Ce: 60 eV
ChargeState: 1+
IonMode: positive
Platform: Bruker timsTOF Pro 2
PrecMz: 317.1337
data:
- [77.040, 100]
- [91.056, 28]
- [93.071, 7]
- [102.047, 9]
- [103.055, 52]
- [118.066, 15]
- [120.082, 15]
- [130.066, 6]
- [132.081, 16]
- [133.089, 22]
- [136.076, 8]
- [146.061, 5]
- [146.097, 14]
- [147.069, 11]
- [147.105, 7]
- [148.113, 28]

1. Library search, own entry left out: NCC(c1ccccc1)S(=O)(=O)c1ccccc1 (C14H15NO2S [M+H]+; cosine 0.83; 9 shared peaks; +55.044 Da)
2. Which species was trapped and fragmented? [M+H]+
3. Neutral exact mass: 316.1257
4. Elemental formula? C14H21FN2O3S
5. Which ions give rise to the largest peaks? 133.089 C6H12FNO+, 132.081 C6H11FNO+, 120.082 C5H11FNO+, 118.066 C5H9FNO+, 103.055 C5H8FO+, 102.047 C5H7FO+, 91.056 C4H8FO+, 77.040 C3H6FO+
6. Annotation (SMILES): c1cc(S(=O)(=O)N(C)C)ccc1C(C)NC(=O)C(C)(C)F
7. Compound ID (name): N-{1-[4-(dimethylsulfamoyl)phenyl]ethyl}-2-fluoro-2-methylpropanamide
